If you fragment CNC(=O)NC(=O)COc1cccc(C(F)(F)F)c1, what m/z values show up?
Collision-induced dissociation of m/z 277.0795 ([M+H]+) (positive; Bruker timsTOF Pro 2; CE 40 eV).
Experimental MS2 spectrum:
175.0356|1000
145.0272|880 = C7H4F3+
127.0363|545
173.0316|226
196.0296|188
147.0406|177 = C7H6F3+
143.0299|128 = C7H5F2O+
143.0329|76
147.0321|52
173.0272|52
252.0750|41
146.0259|40
77.0390|36 = C6H5+
152.0430|29
183.0260|29
70.0646|27
193.0685|22
157.0513|21
CCS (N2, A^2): 161.4
